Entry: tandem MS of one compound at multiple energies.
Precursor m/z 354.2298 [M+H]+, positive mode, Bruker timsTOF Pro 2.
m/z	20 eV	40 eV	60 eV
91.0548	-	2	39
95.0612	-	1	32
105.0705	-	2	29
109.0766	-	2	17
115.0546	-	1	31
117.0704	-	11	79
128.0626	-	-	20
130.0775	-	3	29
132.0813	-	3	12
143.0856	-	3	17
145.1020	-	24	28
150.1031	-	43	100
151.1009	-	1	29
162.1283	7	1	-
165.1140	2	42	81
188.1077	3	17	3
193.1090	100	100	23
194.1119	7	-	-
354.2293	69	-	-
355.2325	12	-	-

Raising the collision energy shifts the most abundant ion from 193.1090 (C9H13N4O+) to 150.1031 (C8H12N3+).
Major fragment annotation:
193.1090 C9H13N4O+, 188.1077 C12H14NO+, 165.1140 C8H13N4+, 150.1031 C8H12N3+, 145.1020 C11H13+, 143.0856 C11H11+, 132.0813 C9H10N+, 130.0775 C10H10+
Which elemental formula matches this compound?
C20H27N5O
SMILES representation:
CCC1c2ccccc2CCN1C(=O)NCc1cc(C)nc(N(C)C)n1
Proposed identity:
N-{[2-(dimethylamino)-6-methylpyrimidin-4-yl]methyl}-1-ethyl-1,2,3,4-tetrahydroisoquinoline-2-carboxamide
